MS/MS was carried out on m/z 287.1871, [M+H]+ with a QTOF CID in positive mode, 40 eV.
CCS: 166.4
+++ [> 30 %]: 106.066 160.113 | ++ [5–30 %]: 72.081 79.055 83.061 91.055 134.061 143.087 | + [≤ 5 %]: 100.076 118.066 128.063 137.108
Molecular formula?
C16H22N4O
Identify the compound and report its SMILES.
Cc1cnn(C(C)C(C)NC(C(N)=O)c2ccccc2)c1
